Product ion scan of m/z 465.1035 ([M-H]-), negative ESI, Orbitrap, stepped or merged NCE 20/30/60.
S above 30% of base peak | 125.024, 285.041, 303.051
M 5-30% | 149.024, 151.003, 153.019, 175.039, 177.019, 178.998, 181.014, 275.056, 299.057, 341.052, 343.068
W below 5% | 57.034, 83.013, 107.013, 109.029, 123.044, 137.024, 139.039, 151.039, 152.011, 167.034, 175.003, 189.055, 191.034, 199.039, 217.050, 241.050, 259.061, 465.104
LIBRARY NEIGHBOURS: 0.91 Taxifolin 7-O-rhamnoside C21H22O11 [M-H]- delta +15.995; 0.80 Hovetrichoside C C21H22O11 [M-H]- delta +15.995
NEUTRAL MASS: 466.1111
FORMULA: C21H22O12
PRECURSOR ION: C21H21O12-
FRAGMENTS: 303.051 C15H11O7-; 285.041 C15H9O6-; 275.056 C14H11O6-; 153.019 C7H5O4-; 125.024 C6H5O3-
NEUTRAL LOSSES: C6H10O5 (an anhydrohexose) to 303.051; C6H12O6 (a hexose) to 285.041
CLASS: Flavonoids
SMILES: O=C1c2c(O)cc(OC3OC(CO)C(O)C(O)C3O)cc2OC(c2ccc(O)c(O)c2)C1O
NAME: Taxifolin 7-glucoside
REPORTED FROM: Rhododendron prunifolium, Rhododendron bakeri
